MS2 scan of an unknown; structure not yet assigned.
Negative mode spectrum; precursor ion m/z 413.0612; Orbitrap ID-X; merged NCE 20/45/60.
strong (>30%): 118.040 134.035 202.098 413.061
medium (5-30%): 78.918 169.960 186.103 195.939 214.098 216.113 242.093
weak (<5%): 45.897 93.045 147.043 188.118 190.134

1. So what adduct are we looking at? [M-H]-
2. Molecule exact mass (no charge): 414.0691
3. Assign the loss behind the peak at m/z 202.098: C8H6BrNO
4. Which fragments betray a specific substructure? 78.918 = bromide
5. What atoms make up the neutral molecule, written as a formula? C19H19BrN4O2
6. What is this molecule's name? N-(4-BROMOPHENYL)-2-{3-CYCLOPENTYL-2-OXO-1H,2H,3H-IMIDAZO[4,5-B]PYRIDIN-1-YL}ACETAMIDE
7. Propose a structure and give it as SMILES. O=C(Cn1c(=O)n(C2CCCC2)c2ncccc21)Nc1ccc(Br)cc1
